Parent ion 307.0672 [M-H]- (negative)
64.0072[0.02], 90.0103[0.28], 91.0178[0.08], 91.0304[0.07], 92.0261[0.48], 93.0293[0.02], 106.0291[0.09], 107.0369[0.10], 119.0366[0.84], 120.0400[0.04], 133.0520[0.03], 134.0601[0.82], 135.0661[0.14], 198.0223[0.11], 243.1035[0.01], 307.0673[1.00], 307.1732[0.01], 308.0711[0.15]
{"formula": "C13H13FN4O2S", "groups": "nitrile; sulfonamide; benzene ring; pyrazole; aryl fluoride", "smiles": "CCn1ncc(C#N)c1NS(=O)(=O)Cc1cccc(F)c1", "instrument": "Bruker timsTOF Pro 2", "collision_energy": "stepped 20/40/60 eV", "ccs": "164.8"}
